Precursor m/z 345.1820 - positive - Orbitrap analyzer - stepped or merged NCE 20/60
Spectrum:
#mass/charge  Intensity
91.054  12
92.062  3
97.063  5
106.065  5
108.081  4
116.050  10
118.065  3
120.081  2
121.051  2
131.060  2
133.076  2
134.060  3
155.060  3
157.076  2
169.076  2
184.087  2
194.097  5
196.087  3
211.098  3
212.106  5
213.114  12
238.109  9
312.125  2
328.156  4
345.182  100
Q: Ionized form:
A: [M+H]+
Q: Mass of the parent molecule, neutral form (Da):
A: 344.1749
Q: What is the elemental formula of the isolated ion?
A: C20H21N6+
Q: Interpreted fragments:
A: 328.156 C20H18N5+; 238.109 C13H12N5+; 108.081 C7H10N+; 106.065 C7H8N+; 91.054 C7H7+
Q: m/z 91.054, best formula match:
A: C7H7+
Q: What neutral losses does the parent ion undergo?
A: H3N (ammonia) to 328.156
Q: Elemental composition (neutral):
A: C20H20N6
Q: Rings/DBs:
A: 14
Q: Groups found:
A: aniline nitrogen, benzene ring, pyrazole, pyrimidine
Q: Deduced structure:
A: Cc1ccc(Nc2nc(Nc3ccccc3C)c3cnn(C)c3n2)cc1
